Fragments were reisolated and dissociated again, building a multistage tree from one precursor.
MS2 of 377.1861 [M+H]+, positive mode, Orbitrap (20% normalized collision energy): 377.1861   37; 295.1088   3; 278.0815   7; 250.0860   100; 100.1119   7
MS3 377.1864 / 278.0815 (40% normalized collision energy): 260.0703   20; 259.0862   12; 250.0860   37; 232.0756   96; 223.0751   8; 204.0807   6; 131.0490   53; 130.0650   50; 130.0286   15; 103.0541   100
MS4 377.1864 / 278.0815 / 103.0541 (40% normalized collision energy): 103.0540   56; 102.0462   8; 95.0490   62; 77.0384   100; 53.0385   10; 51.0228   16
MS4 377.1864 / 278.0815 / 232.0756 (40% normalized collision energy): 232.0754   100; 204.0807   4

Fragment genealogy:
C23H25N2O3+, minus C6H13N gives C17H12NO3+, minus C9H5NO3 gives C8H7+
C23H25N2O3+, minus C6H13N gives C17H12NO3+, minus CH2O2 gives C16H10NO+
formula	C23H24N2O3
smiles	O=C(NC1CCCCC1)C(Cc1ccccc1)N1C(=O)c2ccccc2C1=O
